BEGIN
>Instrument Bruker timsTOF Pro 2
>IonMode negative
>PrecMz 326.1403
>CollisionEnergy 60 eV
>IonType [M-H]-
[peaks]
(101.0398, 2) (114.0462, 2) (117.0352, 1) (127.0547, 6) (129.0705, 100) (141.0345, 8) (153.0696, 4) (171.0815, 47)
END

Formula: C19H21NO4
Groups: carboxylic acid, amide, benzene ring, furan
Smiles: Cc1oc(-c2ccccc2)c(C(=O)NC2CCC(C(=O)O)C2)c1C
